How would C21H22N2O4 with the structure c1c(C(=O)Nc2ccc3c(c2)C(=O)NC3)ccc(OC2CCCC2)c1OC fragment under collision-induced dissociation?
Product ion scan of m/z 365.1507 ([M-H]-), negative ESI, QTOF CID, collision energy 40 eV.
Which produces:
strong (>30%): 281.0571 295.0730
medium (5-30%): 280.0495 173.0358 105.0217 107.0135 265.0622
weak (<5%): 267.0777 236.0594 237.0666 79.0192 365.1530
